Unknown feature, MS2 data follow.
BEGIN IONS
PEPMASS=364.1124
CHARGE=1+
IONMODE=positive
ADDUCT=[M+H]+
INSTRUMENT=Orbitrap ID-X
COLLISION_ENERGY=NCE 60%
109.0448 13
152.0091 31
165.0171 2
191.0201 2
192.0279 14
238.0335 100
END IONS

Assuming [M+H]+, what neutral mass results? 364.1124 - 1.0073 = 363.1051 Da.
Within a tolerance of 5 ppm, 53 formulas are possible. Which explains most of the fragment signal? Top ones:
C17H18FN3O3S -0.5 ppm, 100%
C12H19ClFN7OS +1.9 ppm, 100%
C10H18FN9OS2 -2.3 ppm, 100%
C11H19FN7O2PS +2.4 ppm, 100%
C12H13N9O5 +3.2 ppm, 92%
In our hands C17H18FN3O3S and C10H18FN9OS2 covered the product ions equally; we went with C17H18FN3O3S (-0.5 ppm, RDBE 10).
Subformula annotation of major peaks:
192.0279 C10H7FNS+, loss of C7H12N2O3
109.0448 C7H6F+, loss of C10H13N3O3S; fluorobenzyl
Solution: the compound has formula C17H18FN3O3S and SMILES CC1OCCN(C(=O)c2csc(Cc3ccccc3F)n2)C1C(N)=O.
